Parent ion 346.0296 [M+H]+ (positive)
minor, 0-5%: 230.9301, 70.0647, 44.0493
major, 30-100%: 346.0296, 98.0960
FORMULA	C13H16INO2
FRAGMENTS	230.9301 C7H4IO+, 98.0960 C6H12N+, 44.0493 C2H6N+
SMILES	CN1CCC(OC(=O)c2ccccc2I)CC1
INSTRUMENT	Orbitrap ID-X
COLLISION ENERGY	20% (normalized)
